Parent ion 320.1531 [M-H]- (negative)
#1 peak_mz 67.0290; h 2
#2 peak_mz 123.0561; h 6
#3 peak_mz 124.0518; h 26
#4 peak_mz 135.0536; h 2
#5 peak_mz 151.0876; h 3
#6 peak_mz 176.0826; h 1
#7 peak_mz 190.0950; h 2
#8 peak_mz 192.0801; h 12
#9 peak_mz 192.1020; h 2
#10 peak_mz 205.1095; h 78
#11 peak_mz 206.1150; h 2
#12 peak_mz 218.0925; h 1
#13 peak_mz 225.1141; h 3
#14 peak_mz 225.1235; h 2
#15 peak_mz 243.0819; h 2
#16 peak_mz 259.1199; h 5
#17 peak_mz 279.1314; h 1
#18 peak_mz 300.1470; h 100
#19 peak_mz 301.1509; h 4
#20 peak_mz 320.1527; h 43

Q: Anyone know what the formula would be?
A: C15H20FN5O2
Q: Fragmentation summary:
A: 300.1470 C15H18N5O2-; 259.1199 C13H15N4O2-; 205.1095 C10H13N4O-; 124.0518 C5H6N3O-; 123.0561 C6H7N2O-
Q: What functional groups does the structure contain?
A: amide; tertiary amine; pyrrolidine; pyrazole
Q: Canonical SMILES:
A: Cc1cc(CN2CC(F)CC2CNC(=O)Cn2cccn2)on1
Q: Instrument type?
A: Bruker timsTOF Pro 2
Q: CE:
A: 20 eV
Q: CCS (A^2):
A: 173.9
